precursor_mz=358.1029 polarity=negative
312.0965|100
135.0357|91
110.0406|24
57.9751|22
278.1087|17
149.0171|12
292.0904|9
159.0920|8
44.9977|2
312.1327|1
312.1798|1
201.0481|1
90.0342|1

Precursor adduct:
[M+HCOO]-
Elemental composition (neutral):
C17H16FN3S
Propose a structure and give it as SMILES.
c1cccc(F)c1NC(=S)NCCc1c[nH]c2ccccc12
Which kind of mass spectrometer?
Orbitrap ID-X
Which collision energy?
merged NCE 15/20/60
